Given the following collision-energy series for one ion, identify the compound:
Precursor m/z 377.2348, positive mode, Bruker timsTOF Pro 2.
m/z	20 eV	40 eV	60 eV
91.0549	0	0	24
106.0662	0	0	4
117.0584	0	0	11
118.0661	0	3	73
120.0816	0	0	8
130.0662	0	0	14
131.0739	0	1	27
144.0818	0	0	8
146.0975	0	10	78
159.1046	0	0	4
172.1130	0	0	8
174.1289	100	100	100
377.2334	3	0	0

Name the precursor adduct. [M+H]+. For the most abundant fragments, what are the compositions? 174.1289 C12H16N+, 146.0975 C10H12N+, 131.0739 C9H9N+, 130.0662 C9H8N+, 118.0661 C8H8N+, 117.0584 C8H7N+, 91.0549 C7H7+. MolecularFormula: C23H28N4O. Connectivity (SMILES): CC(C(=O)Nc1cccc(C#N)c1)N(C)Cc1ccccc1N1CCCCC1. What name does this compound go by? N-(3-cyanophenyl)-2-[methyl({[2-(piperidin-1-yl)phenyl]methyl})amino]propanamide.
